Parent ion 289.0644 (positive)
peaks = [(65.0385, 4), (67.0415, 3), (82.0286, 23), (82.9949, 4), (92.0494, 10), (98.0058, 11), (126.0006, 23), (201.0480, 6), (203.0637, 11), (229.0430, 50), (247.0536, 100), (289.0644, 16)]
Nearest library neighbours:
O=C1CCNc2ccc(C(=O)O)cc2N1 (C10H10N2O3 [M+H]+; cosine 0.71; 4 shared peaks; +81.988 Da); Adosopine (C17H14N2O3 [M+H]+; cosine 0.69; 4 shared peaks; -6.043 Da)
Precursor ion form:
[M+H]+
Neutral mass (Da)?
288.0569
Candidate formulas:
C14H12N2O3S (+0.9 ppm), C22H8O (-1.4 ppm), C11H16ClF3OS (+3.0 ppm), C9H7F3N6O2 (-3.9 ppm), C11H10F6O2 (-4.8 ppm); 28 CHNOPSFCl formulas within 5 ppm
Neutral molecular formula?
C14H12N2O3S
Peak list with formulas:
247.0536 C12H11N2O2S+, 229.0430 C12H9N2OS+, 203.0637 C11H11N2S+, 201.0480 C11H9N2S+, 126.0006 C5H4NOS+, 92.0494 C6H6N+
Structure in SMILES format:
CC(=O)N(c1ccccc1)c1nc(C=CC(=O)O)cs1
Which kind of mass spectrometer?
Orbitrap ID-X, MSn scans merged into one pseudo-MS2
Collision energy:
stepped or merged NCE 20/30/40/60
